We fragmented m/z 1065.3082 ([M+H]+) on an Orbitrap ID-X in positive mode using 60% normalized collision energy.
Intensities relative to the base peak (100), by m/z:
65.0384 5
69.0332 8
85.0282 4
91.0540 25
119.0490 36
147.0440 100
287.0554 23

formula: C48H56O27
smiles: CC1OC(OC2C(Oc3c(-c4ccc(O)cc4)oc4cc(OC5OC(CO)C(O)C(OC6OC(CO)C(O)C(O)C6O)C5OC(=O)C=Cc5ccc(O)cc5)cc(O)c4c3=O)OC(CO)C(O)C2O)C(O)C(O)C1O
reported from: Allium ursinum
